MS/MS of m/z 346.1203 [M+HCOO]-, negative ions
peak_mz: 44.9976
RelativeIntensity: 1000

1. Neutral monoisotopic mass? 301.1227
2. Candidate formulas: C13H20ClF4N (+0.2 ppm), C11H17ClFN7 (+1.0 ppm), C9H24N3O4PS (-1.4 ppm), C16H16FN3O2 (-1.9 ppm), C12H25Cl2NO3 (+3.1 ppm); 19 CHNOPSFCl formulas within 5 ppm
3. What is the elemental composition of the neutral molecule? C16H16FN3O2
4. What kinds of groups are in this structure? aniline nitrogen, nitrile, benzene ring, pyridine, morpholine, aryl fluoride
5. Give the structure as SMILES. CCn1cc(C#N)c(=O)c2cc(F)c(N3CCOCC3)cc21
6. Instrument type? Orbitrap ID-X
7. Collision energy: NCE 20
